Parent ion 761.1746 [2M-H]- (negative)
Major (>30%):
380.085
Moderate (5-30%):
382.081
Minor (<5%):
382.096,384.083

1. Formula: C17H20ClN3O3S
2. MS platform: Bruker timsTOF Pro 2
3. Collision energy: 40 eV
4. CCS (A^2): 266.2
